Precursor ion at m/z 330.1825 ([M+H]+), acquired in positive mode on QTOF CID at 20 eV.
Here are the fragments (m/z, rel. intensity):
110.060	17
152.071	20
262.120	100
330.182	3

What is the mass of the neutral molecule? 329.1739. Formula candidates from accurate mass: C12H25F2N3O5 (-3.0 ppm), C18H23N3O3 (+3.9 ppm), C15H27ClF3NO (+5.8 ppm), C15H24F5NO (-7.8 ppm), C12H28FN3O4S (-9.8 ppm); 34 CHNOPSFCl formulas within 10 ppm. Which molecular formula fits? C18H23N3O3. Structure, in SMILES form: C1CCCC1Oc1ccc(NC(=O)C23CC2CN(C(C)=O)C3)cn1.
